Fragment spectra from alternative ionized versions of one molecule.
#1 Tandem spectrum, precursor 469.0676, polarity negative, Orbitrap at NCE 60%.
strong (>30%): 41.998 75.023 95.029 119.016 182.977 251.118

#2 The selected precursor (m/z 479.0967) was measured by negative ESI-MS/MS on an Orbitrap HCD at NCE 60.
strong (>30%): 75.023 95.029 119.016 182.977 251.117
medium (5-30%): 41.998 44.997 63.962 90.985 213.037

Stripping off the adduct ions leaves 434.0982 from 469.0676 as [M+Cl]-, 434.0985 from 479.0967 as [M+HCOO]-.
{"formula": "C17H23FN2O6S2", "fragments": "from the [M+Cl]- precursor, 41.998 CNO-", "smiles": "O=S1(=O)CCC(S(=O)(=O)c2ccc(F)c(C(=O)NCCN3CCOCC3)c2)C1", "name": "5-[(1,1-dioxidotetrahydro-3-thienyl)sulfonyl]-2-fluoro-N-[2-(4-morpholinyl)ethyl]benzamide"}
